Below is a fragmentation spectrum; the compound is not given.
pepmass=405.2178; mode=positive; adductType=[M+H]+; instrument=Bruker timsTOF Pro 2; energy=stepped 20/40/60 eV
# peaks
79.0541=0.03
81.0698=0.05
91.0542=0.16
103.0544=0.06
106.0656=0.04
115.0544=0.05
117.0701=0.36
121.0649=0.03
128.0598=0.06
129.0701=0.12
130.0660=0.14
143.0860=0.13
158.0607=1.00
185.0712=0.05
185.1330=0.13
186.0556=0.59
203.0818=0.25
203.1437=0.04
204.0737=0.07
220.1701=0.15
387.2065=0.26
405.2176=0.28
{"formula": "C25H28N2O3", "smiles": "O=C(Cc1cc2ccccc2[nH]c1=O)NC(c1ccccc1)C1(CO)CCCCC1", "name": "N-{[1-(hydroxymethyl)cyclohexyl](phenyl)methyl}-2-(2-oxo-1,2-dihydroquinolin-3-yl)acetamide"}
